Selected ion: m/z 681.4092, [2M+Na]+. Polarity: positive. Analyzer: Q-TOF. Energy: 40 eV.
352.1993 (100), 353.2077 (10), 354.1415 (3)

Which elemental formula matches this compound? C19H27N3O2.
